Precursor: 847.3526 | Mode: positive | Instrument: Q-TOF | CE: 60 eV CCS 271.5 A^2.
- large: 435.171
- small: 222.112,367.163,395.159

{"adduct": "[2M+Na]+", "formula": "C20H26F2N2O5", "fragments": "367.163 C19H24N2NaO4+; 222.112 C12H16NO3+", "smiles": "COCC1(O)CCN(C(=O)C2CCCN2C(=O)c2ccccc2OC(F)F)CC1"}
